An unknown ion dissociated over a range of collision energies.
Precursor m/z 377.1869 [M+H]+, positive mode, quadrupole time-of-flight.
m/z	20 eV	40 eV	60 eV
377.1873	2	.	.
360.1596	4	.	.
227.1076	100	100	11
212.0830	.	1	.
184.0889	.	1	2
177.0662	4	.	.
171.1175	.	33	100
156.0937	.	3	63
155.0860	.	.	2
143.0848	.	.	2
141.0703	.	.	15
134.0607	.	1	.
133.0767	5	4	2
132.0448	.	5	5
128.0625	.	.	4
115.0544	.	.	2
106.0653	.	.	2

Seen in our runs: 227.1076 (C15H15O2+) tops the low-energy scan, 171.1175 (C13H15+) tops the high-energy scan.
Note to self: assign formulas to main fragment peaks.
227.1076 C15H15O2+, 171.1175 C13H15+, 156.0937 C12H12+
Top-ranked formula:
C23H24N2O3
Structure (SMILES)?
CC(C)(C)c1ccc(-c2ccc(C(=O)Nc3ccccc3CC(N)=O)o2)cc1
